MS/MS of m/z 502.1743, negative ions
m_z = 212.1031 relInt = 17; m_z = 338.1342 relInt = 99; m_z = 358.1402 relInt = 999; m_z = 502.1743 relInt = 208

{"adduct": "[M+Cl]-", "formula": "C22H30FN3O7", "class": "Peptidomimetics / Hybrid peptides", "groups": "ester, amide, ketone, methoxy, carbamate, benzene ring", "smiles": "COC(=O)CC(NC(=O)C(C)NC(=O)C(NC(=O)OCc1ccccc1)C(C)C)C(=O)CF", "instrument": "Orbitrap ID-X", "collision_energy": "15% (normalized)"}
